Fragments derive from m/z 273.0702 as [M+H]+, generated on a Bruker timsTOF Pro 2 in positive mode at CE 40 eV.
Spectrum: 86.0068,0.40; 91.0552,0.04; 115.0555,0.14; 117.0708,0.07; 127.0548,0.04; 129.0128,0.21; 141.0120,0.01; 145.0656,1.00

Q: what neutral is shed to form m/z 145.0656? C4H4N2OS
Best-fit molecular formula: C14H12N2O2S
DBE: 10
Functional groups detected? amide, benzene ring, furan, thiazole
Proposed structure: c1(CNC(=O)c2cncs2)oc2ccccc2c1C
Assigned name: N-[(3-methyl-1-benzofuran-2-yl)methyl]-1,3-thiazole-5-carboxamide
